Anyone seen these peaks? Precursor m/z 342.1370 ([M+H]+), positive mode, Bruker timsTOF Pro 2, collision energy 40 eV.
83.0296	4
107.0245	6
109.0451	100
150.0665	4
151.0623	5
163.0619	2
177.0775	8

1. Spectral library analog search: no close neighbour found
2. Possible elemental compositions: C11H21ClF5N3O (+1.2 ppm), C17H16FN5O2 (+2.7 ppm), C13H24FNO6S (-3.3 ppm), C9H21ClFN9S (-4.7 ppm), C14H17F6N3 (-8.6 ppm); 55 CHNOPSFCl formulas within 10 ppm
3. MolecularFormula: C17H16FN5O2
4. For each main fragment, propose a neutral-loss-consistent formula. 177.0775 C8H9N4O+; 109.0451 C7H6F+
5. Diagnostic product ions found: 109.0451 = fluorobenzyl
6. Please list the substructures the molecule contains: lactam; benzene ring; pyrimidine; aryl fluoride
7. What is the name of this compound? 1-[(4-fluorophenyl)methyl]-3-({3-methyl-[1,2]oxazolo[5,4-d]pyrimidin-4-yl}amino)pyrrolidin-2-one
8. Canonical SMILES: Cc1noc2ncnc(NC3CCN(Cc4ccc(F)cc4)C3=O)c12
